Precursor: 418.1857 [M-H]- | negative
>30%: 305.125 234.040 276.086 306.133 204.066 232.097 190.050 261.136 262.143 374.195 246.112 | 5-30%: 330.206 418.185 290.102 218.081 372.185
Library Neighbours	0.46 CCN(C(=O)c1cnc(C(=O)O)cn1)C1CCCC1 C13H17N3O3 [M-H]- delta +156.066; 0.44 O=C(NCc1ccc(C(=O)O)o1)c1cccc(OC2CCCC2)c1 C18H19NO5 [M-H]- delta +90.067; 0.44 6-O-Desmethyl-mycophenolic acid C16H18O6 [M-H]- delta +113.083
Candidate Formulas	C16H30FN7OS2 (-1.8 ppm), C15H34NO10P (+2.3 ppm), C22H29NO7 (-3.4 ppm); 51 CHNOPSFCl formulas within 5 ppm
Formula	C22H29NO7
Precursor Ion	C22H28NO7-
Fragments	374.195 C21H28NO5-, 306.133 C16H20NO5-, 305.125 C16H19NO5-, 276.086 C14H14NO5-, 262.143 C15H20NO3-, 234.040 C11H8NO5-, 204.066 C11H10NO3-, 190.050 C10H8NO3-
Class	Carboxylic acids and derivatives / Amino acids, peptides, and analogues
Smiles	c1(OCC=C(C)C)c(C)c(OC)c(C(=O)O)c2c1CN(C(C(=O)O)C(C)CC)C2=O
Instrument	Orbitrap ID-X
Collision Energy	NCE 20
